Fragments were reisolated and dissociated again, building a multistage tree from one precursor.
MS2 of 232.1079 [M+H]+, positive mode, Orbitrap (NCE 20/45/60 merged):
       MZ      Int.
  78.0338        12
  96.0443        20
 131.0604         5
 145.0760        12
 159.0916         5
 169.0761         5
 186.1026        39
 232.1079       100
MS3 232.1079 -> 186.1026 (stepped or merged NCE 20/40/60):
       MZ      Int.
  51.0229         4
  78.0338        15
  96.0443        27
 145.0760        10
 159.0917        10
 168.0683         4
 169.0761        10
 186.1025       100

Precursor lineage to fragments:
C12H14N3O2+ -(CH2O2)-> C11H12N3+
Q: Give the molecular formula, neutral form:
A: C12H13N3O2
Q: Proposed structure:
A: Cc1nn(-c2ccccn2)c(C)c1CC(=O)O
